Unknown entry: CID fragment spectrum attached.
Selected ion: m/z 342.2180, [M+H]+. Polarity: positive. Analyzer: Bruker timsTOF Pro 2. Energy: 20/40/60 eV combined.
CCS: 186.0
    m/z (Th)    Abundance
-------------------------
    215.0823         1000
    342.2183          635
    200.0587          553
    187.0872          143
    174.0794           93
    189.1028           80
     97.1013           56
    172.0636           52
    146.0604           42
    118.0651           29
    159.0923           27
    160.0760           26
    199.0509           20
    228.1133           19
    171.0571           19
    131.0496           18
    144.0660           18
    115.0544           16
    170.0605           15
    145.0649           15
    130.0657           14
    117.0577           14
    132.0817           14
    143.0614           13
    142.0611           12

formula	C20H27N3O2
smiles	COc1ccccc1-c1nn(C)cc1C(=O)N(C)C1CCC(C)(C)C1
name	N-(3,3-dimethylcyclopentyl)-3-(2-methoxyphenyl)-N,1-dimethyl-1H-pyrazole-4-carboxamide
